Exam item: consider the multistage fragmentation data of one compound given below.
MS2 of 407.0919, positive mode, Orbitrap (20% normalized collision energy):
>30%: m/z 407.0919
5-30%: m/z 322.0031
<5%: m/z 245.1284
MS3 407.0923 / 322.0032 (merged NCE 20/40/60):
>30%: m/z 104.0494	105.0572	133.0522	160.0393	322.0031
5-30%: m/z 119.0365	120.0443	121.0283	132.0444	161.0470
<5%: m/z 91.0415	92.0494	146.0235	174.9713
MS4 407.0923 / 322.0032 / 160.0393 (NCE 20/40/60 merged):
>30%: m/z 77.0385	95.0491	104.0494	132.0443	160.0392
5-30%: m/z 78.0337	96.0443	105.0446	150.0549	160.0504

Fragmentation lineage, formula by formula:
C20H21Cl2N2O3+, minus C5H11N gives C15H10Cl2NO3+, minus C6H4Cl2O gives C9H6NO2+
- Give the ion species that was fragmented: [M+H]+
- What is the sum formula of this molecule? C20H20Cl2N2O3
- Structure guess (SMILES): O=C(COc1ccc(Cl)cc1Cl)Nc1ccc(C(=O)N2CCCCC2)cc1
- Name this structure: 2-(2,4-dichlorophenoxy)-N-[4-(1-piperidinylcarbonyl)phenyl]acetamide
